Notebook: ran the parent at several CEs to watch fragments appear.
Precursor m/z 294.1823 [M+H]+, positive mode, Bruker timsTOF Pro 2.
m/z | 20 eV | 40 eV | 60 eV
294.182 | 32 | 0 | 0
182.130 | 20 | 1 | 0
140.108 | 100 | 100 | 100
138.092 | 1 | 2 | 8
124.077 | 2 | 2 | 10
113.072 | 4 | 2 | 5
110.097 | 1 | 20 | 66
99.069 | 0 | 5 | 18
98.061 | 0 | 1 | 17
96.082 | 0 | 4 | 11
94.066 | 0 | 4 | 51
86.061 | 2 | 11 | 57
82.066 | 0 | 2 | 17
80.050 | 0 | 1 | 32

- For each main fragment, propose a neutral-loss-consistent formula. 182.130 C9H16N3O+; 140.108 C8H14NO+; 124.077 C7H10NO+; 110.097 C7H12N+; 99.069 C5H9NO+; 98.061 C5H8NO+; 96.082 C6H10N+; 94.066 C6H8N+
- Top-ranked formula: C15H23N3O3
- Output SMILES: n1c(CN2CCOC(C3CC3)C2)noc1C1CCOCC1
